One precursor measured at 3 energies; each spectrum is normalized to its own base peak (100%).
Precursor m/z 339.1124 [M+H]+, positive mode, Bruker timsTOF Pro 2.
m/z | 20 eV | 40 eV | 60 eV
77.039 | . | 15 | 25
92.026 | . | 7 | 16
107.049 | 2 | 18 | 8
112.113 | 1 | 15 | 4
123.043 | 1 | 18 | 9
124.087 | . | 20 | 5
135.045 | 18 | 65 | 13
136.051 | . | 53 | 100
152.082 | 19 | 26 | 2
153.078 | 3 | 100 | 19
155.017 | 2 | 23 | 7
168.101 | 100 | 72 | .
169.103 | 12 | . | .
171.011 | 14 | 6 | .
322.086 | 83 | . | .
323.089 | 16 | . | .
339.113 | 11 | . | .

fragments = 322.086 C14H16N3O4S+; 171.011 C7H7O3S+; 155.017 C7H7O2S+; 153.078 C6H9N4O+; 152.082 C7H10N3O+; 136.051 C6H6N3O+; 124.087 C6H10N3+; 107.049 C7H7O+
formula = C14H18N4O4S
smiles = COc1ccc(S(=O)(=O)Nc2c(C(C)C)n[nH]c2C(N)=O)cc1
name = 4-(4-methoxybenzenesulfonamido)-3-(propan-2-yl)-1H-pyrazole-5-carboxamide
